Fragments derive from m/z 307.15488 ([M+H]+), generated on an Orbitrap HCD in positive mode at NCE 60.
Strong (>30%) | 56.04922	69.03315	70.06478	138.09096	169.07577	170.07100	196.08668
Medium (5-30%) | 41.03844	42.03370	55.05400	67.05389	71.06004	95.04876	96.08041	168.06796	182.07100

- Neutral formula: C18H18N4O
- Key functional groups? amide, aniline nitrogen, nitrile, benzene ring, pyridine, piperazine
- SMILES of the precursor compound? N#Cc1cnc2ccccc2c1N1CCN(C(=O)C2CC2)CC1
